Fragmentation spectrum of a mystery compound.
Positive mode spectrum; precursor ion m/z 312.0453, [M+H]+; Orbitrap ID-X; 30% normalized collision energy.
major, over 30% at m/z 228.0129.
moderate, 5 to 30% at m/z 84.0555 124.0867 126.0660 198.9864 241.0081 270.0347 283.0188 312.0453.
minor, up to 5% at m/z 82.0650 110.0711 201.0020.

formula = C11H14BrN5O
smiles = Cc1nc(CN2CC(Cn3cc(Br)cn3)C2)no1
